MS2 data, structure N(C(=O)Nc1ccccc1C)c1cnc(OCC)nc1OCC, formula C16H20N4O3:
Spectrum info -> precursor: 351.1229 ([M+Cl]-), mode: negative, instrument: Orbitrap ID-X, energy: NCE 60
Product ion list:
93.0339 ... 38
106.0656 ... 56
124.0144 ... 69
126.0302 ... 82
153.0534 ... 78
154.0610 ... 100
